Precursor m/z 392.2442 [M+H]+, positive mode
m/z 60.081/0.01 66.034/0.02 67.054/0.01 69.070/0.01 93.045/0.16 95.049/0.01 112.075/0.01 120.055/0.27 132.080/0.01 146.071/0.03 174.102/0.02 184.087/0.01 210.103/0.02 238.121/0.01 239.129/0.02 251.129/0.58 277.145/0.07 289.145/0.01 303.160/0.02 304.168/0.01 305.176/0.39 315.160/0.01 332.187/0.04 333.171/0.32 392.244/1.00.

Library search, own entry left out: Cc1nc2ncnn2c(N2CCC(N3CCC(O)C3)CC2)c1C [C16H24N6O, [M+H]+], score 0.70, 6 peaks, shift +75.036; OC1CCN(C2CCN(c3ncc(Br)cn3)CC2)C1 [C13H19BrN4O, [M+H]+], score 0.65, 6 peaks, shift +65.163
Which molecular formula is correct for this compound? C23H29N5O
Annotate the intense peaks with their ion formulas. 333.171 C20H21N4O+; 305.176 C19H21N4+; 251.129 C15H15N4+
Determine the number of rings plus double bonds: 12
Suggested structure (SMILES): c1cc(-c2cc3c(N4CCC(C(=O)NC(C)C)CC4)nccn3n2)c(C)cc1C
Identified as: 1-[2-(2,4-DIMETHYLPHENYL)PYRAZOLO[1,5-A]PYRAZIN-4-YL]-N-(PROPAN-2-YL)PIPERIDINE-4-CARBOXAMIDE
MS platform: Orbitrap ID-X, MSn scans merged into one pseudo-MS2
Collision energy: NCE 20/40/45/60 merged
